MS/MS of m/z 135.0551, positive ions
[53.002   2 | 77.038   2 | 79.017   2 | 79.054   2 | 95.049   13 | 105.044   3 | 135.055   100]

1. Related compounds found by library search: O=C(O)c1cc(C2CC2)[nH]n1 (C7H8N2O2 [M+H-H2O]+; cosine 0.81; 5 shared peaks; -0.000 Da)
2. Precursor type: [M+H-H2O]+
3. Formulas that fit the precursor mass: C7H8N2O2 (-1.2 ppm)
4. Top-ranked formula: C7H8N2O2
5. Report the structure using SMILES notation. O=C(O)c1cc2n(n1)CCC2
6. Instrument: Orbitrap ID-X
7. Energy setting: NCE 20
